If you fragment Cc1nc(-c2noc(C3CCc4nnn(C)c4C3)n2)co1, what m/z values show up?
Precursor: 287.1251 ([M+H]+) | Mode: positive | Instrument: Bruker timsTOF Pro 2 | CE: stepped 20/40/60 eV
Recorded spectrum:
large [above 30% of base peak] at m/z 124.051 [C5H6N3O+], 287.126 [C13H15N6O2+], 108.081, 136.086 [C7H10N3+], 83.024 [C3H3N2O+].
medium [5-30%] at m/z 164.082 [C8H10N3O+], 93.058, 79.054, 77.039, 106.066.
small [below 5%] at m/z 67.055, 259.118, 81.070, 190.098 [C10H12N3O+], 82.065, 218.092, 134.065, 80.050, 150.030 [C6H4N3O2+], 110.071 [C5H8N3+].
Ion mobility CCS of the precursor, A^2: 165.0
